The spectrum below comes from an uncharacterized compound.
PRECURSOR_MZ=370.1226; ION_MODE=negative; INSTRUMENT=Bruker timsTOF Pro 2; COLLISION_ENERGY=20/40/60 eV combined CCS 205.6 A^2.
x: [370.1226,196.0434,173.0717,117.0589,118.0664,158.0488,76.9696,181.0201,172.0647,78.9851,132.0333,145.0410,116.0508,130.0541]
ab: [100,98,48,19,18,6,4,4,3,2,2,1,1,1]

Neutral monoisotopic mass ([M-H]-): 370.1226 + 1.0073 = 371.1299 Da
Entry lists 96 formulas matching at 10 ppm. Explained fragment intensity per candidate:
C15H25F3NO2PS +0.8 ppm, 98%
C19H21N3O3S -1.3 ppm, 100%
C13H22N7O2PS +1.5 ppm, 100%
C12H18FN9O2S +2.8 ppm, 100%
Equal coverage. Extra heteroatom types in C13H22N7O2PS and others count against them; C19H21N3O3S stands (-1.3 ppm, RDBE 11).
Working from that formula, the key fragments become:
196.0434 C9H10NO2S-, loss of C10H10N2O
181.0201 C8H7NO2S-, loss of C11H13N2O
173.0717 C10H9N2O-, loss of C9H11NO2S
158.0488 C9H6N2O-, loss of C10H14NO2S
118.0664 C8H8N-, loss of C11H12N2O3S
117.0589 C8H7N-, loss of C11H13N2O3S
76.9696 CHO2S-, loss of C18H19N3O
Substructure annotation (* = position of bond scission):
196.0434 *C(C)c1ccc(NS(C)(=O)=O)cc1
173.0717 *Nc1ccc2nc(C3CC3)oc2c1
158.0488 *c1nc2ccc(NC(*)C)cc2o1
76.9696 *S(C)(=O)=O
The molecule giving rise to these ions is CC(Nc1ccc2nc(C3CC3)oc2c1)c1ccc(NS(C)(=O)=O)cc1 (C19H21N3O3S).
